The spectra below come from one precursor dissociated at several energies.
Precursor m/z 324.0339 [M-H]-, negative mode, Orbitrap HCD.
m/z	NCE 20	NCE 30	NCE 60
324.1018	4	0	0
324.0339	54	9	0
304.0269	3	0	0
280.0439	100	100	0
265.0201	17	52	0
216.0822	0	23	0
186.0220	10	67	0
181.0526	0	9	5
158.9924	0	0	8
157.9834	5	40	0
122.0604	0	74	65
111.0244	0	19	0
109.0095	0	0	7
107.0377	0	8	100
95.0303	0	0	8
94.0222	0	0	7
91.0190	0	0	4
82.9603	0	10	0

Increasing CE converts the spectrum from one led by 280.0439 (C13H11FNO3S-) to one led by 107.0377 (C6H5NO-).
Top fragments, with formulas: 280.0439 C13H11FNO3S-, 186.0220 C7H8NO3S-, 122.0604 C7H8NO-, 107.0377 C6H5NO-
Molecular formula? C14H12FNO5S
Tentative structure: c1ccc(NS(=O)(=O)c2cc(C(=O)O)ccc2F)c(OC)c1
